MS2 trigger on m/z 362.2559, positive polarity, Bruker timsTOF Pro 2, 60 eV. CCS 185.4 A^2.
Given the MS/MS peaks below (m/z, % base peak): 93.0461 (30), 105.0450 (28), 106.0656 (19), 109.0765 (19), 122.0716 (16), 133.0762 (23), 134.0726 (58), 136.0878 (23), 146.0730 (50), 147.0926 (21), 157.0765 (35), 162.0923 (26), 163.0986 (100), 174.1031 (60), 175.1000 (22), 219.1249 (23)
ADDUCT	[M+H]+
FORMULA	C19H31N5O2
SMILES	COC1CC(CNC2CCN(c3nc(C(=O)N(C)C)nc(C)c3C)C2)C1
